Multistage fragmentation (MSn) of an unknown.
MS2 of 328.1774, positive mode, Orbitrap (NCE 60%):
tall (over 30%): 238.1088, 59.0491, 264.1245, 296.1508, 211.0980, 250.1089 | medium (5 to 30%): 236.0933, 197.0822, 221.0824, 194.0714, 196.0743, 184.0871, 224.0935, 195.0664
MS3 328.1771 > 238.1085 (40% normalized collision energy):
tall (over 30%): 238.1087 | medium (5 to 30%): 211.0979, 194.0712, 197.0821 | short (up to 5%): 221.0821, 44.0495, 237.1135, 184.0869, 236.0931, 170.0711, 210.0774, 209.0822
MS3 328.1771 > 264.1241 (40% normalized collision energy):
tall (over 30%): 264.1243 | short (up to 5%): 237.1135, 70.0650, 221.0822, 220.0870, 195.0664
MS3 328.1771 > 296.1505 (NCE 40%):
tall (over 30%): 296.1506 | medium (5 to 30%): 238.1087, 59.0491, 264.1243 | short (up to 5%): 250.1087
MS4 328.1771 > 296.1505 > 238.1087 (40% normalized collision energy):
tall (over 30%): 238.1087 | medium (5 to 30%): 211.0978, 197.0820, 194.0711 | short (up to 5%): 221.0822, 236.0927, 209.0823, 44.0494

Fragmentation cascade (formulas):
C17H22N5O2+ -(C4H10O2)-> C13H12N5+
C17H22N5O2+ -(C2H8O2)-> C15H14N5+
C17H22N5O2+ -(CH4O)-> C16H18N5O+ -(C3H6O)-> C13H12N5+
Determine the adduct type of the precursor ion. [M+H]+. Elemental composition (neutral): C17H21N5O2. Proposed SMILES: COCCN(CCOC)c1ncnc2c1cnn2-c1ccccc1.
